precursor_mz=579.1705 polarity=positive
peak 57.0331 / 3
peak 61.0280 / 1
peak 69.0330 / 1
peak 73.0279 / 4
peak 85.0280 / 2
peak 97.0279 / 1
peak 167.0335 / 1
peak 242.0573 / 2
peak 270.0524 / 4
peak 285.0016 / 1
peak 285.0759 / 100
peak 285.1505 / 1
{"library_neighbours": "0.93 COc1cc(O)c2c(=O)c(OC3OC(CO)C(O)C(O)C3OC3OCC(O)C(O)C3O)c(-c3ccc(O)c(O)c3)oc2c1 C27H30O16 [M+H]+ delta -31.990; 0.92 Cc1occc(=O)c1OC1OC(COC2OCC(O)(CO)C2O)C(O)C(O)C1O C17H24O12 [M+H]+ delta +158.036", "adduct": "[M+H]+", "neutral_mass": "578.1636", "candidate_formulas": "C27H30O14 (-0.6 ppm), C22H34Cl2F6O6 (-0.8 ppm), C19H33F2N4O10PS (+1.6 ppm), C16H33ClF2N4O14 (-3.0 ppm), C31H29F2N2O3PS (+4.8 ppm); 405 CHNOPSFCl formulas within 5 ppm", "formula": "C27H30O14", "precursor_ion": "C27H31O14+", "class": "Phenylpropanoids and polyketides > Flavonoids", "groups": "phenol, alcohol, methoxy, glycoside, benzene ring", "name": "Yuankanin", "smiles": "COc1cc(OC2OC(COC3OCC(O)C(O)C3O)C(O)C(O)C2O)c2c(=O)cc(-c3ccc(O)cc3)oc2c1", "main_family": "Thymelaeaceae", "instrument": "Orbitrap ID-X", "collision_energy": "60% (normalized)"}
